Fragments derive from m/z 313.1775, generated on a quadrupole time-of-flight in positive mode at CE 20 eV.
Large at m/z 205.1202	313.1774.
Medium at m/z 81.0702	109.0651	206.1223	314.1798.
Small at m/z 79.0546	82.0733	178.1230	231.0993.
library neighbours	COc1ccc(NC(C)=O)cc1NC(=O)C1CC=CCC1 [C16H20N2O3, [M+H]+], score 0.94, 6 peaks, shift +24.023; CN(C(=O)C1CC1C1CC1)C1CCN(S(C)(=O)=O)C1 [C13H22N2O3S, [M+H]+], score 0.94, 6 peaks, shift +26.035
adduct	[M+H]+
formula	C16H20N6O
fragments	205.1202 C9H13N6+, 178.1230 C11H16NO+, 109.0651 C7H9O+, 81.0702 C6H9+, 79.0546 C6H7+
smiles	n12ncnc1cncc2N1CCN(C(=O)C2CC2C2CC2)CC1
